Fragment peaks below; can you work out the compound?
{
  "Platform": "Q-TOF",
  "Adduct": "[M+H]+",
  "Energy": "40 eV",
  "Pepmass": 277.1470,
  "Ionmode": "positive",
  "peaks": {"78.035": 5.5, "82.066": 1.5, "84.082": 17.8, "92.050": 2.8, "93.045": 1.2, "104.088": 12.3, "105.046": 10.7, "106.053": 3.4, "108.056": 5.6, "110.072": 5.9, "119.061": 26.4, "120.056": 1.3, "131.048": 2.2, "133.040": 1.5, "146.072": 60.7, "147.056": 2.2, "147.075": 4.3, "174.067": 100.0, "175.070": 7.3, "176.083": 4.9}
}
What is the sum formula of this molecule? C14H17FN4O
Assigned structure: Cc1cc2ncc(C(=O)N3CCC(C)(F)C3)c(C)n2n1
